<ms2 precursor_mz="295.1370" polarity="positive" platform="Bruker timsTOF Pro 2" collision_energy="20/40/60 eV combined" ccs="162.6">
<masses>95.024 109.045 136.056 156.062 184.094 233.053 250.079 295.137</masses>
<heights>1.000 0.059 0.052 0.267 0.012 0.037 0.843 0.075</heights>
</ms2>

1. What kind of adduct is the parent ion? [M+H]+
2. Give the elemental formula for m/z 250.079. C12H10F2N3O+
3. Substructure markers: 109.045 = fluorobenzyl
4. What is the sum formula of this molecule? C14H16F2N4O
5. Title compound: N-[2-(2,6-difluorophenyl)-2-(dimethylamino)ethyl]-1H-pyrazole-3-carboxamide
6. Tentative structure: CN(C)C(CNC(=O)c1cc[nH]n1)c1c(F)cccc1F
